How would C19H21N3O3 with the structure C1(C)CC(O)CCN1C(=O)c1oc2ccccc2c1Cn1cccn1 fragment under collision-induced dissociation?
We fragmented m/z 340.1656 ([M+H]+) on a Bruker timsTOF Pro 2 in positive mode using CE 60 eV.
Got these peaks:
Large, > 30 %:
103.055 [C8H7+]	131.050 [C9H7O+]	159.045 [C10H7O2+]
Medium, 5–30 %:
77.039 [C6H5+]	115.055 [C9H7+]	186.056 [C11H8NO2+]
Small, ≤ 5 %:
91.055 [C7H7+]	102.047 [C8H6+]	141.071	170.061 [C11H8NO+]	174.056 [C10H8NO2+]	197.072 [C12H9N2O+]
